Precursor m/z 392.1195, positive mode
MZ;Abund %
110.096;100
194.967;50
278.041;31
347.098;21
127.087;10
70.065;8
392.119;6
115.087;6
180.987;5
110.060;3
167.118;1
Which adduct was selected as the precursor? [M+H]+
Suggest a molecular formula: C19H22ClN3O2S
State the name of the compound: 1-[1-(4-chloro-1-benzothiophene-2-carbonyl)piperidin-4-yl]pyrrolidine-2-carboxamide
Elucidated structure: NC(=O)C1CCCN1C1CCN(C(=O)c2cc3c(Cl)cccc3s2)CC1
Which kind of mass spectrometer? Orbitrap ID-X
Energy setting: 30% (normalized)
